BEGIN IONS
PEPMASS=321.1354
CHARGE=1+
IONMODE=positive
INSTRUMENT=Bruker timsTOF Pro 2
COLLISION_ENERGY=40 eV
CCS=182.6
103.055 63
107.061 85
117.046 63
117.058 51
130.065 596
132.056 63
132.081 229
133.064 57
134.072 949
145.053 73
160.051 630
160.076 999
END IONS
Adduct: [M+H]+
Formula: C18H16N4O2
Groups: amide; methoxy; benzene ring; indole; pyrazole
Smiles: COc1cccc2[nH]cc(CC(=O)Nc3cccc4cn[nH]c34)c12
